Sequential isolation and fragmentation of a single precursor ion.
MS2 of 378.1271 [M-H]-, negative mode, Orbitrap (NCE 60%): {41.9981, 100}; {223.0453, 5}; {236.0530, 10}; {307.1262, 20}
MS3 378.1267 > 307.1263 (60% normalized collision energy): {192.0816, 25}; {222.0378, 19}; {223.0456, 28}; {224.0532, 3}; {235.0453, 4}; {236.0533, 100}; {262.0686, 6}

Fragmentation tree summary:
C21H20N3O2S- -(C2HNO2)-> C19H19N2S-
FORMULA	C21H21N3O2S
SMILES	NC1CCCN(c2c(C=C3SC(=O)NC3=O)cccc2-c2ccccc2)C1
